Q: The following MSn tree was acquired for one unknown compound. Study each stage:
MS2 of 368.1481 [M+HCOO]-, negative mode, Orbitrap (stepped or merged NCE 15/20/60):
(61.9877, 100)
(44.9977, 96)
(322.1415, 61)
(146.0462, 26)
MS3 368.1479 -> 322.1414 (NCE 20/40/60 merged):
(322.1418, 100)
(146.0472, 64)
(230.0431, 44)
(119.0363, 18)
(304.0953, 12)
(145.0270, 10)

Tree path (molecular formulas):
C17H18N7O3- -(CH2O2)-> C16H16N7O-
1. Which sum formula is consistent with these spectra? C16H17N7O
2. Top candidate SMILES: O=C(NCc1nnc2ccc(N3CCCC3)nn12)c1ccncc1
